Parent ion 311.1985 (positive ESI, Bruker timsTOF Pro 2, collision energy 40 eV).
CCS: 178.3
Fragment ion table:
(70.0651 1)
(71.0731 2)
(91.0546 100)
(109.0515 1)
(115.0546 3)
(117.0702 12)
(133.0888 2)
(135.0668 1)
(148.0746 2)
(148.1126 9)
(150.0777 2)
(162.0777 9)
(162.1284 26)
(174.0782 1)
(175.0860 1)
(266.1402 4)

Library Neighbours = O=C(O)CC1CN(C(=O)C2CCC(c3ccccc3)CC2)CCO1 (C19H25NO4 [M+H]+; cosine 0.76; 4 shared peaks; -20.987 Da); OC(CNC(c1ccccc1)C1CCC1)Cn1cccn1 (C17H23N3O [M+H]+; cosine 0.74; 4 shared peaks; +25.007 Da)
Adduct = [M+H]+
Candidate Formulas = C19H25F3 (+1.3 ppm), C17H22N6 (+2.0 ppm), C11H24F2N6O2 (-5.3 ppm), C13H28ClFN4O (-7.6 ppm); 23 CHNOPSFCl formulas within 10 ppm
Formula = C17H22N6
Fragments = 162.1284 C11H16N+, 117.0702 C9H9+, 91.0546 C7H7+
Groups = tertiary amine, benzene ring, pyrimidine
Smiles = Cc1cc(NCC(Cc2ccccc2)N(C)C)n2ncnc2n1
Name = N-[2-(dimethylamino)-3-phenylpropyl]-5-methyl-[1,2,4]triazolo[1,5-a]pyrimidin-7-amine
